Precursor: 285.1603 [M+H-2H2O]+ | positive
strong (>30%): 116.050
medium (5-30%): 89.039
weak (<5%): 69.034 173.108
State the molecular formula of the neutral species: C17H24N2O4. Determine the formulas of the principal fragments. 116.050 C8H6N+; 89.039 C7H5+. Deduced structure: O=C(COCC1CCCO1)NC1CCCOC1c1ccncc1. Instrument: Bruker timsTOF Pro 2. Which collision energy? 40 eV. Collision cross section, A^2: 169.5.
